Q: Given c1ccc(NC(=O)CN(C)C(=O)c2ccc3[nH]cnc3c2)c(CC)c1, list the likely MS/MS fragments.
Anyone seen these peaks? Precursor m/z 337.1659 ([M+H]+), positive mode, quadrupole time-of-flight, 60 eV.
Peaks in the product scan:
117.045:100[C7H5N2+] 145.040:85[C8H5N2O+] 90.031:14 90.033:8[C6H4N+]
